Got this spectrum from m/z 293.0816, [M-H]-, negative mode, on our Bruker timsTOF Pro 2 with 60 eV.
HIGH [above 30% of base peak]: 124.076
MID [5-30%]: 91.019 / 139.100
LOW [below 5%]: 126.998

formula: C13H15ClN4O2
fragments: 139.100 C6H11N4-, 91.019 C6H3O-
smiles: CC(C)c1nc(NC(=O)c2c(O)cccc2Cl)n(C)n1
